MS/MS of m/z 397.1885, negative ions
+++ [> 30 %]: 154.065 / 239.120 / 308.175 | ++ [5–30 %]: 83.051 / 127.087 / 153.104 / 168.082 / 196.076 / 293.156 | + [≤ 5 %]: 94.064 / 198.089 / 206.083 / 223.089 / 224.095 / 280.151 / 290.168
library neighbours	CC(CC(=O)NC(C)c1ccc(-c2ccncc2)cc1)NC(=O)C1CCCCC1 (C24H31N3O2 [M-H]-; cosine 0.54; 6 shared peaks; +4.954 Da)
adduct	[M+HCOO]-
candidate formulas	C20H24N4O2 (+1.1 ppm), C10H22F2N10O2 (+2.2 ppm), C18H29N2O3P (-3.6 ppm); 40 CHNOPSFCl formulas within 10 ppm
formula	C20H24N4O2
precursor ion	C21H25N4O4-
fragments	308.175 C19H22N3O-, 239.120 C15H15N2O-, 196.076 C13H10NO-, 168.082 C12H10N-, 154.065 C11H8N-
name	N3-{1-[4-(pyridin-3-yl)phenyl]ethyl}piperidine-1,3-dicarboxamide
smiles	CC(NC(=O)C1CCCN(C(N)=O)C1)c1ccc(-c2cccnc2)cc1
instrument	Bruker timsTOF Pro 2
collision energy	60 eV
ccs	203.7
